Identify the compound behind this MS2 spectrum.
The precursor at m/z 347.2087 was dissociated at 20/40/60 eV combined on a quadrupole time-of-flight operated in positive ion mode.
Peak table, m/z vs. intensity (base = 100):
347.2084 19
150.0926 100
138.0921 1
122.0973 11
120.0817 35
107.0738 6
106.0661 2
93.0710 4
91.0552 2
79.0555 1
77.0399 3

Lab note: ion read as [M+H]+, so M = 347.2087 - 1.0073 = 346.2014 Da.
Formula: C18H26N4O3, +2.7 ppm, RDBE 8 (one of 27 candidates at 10 ppm).
Major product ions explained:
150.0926 C9H12NO+, loss of C9H15N3O2
122.0973 C8H12N+, loss of C10H15N3O3
120.0817 C8H10N+, loss of C10H17N3O3
107.0738 C7H9N+, loss of C11H18N3O3
These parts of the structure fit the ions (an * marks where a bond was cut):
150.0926 *Cc1c(C)cc(C)nc1OC
122.0973 *Cc1c(C)cc(C)nc1*
120.0817 *Cc1c(C)cc(C)nc1*
107.0738 *c1nc(C)cc(C)c1*
Hit: 1-[(2-methoxy-4,6-dimethylpyridin-3-yl)methyl]-3-[(3-methyl-1,2,4-oxadiazol-5-yl)methyl]piperidin-3-ol, C18H26N4O3, COc1nc(C)cc(C)c1CN1CCCC(O)(Cc2nc(C)no2)C1
